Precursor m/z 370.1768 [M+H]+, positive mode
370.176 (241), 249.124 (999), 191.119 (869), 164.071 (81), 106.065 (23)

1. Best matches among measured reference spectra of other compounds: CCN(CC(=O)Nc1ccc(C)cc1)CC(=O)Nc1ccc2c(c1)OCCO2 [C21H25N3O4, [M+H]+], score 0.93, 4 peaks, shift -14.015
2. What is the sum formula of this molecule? C20H23N3O4
3. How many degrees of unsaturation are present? 11
4. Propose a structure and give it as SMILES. CCN(CC(=O)Nc1ccccc1)CC(=O)Nc1ccc2c(c1)OCCO2
5. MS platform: Bruker timsTOF Pro 2
6. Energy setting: 20 eV
7. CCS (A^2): 194.9
